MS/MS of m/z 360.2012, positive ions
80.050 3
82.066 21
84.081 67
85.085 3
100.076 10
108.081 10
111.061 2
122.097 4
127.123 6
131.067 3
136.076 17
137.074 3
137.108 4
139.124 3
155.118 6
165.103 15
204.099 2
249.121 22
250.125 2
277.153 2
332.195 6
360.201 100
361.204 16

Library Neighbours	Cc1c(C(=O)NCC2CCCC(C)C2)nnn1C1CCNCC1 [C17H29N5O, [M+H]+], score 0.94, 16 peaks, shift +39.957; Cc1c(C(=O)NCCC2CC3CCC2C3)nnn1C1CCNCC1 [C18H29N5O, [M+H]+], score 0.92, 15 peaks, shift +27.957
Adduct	[M+H]+
Formula	C16H24F3N5O
Fragments	108.081 C7H10N+, 84.081 C5H10N+, 82.066 C5H8N+
Diagnostic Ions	84.081 = tetrahydropyridinium (piperidine type)
Groups	amide, secondary amine, piperidine, trifluoromethyl
Smiles	C(F)(F)(F)C1CCCCC1NC(=O)c1nnn(C2CCNCC2)c1C
Name	5-methyl-1-(piperidin-4-yl)-N-[2-(trifluoromethyl)cyclohexyl]-1H-1,2,3-triazole-4-carboxamide
Instrument	Bruker timsTOF Pro 2
Collision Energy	20/40/60 eV combined
Ccs	194.4
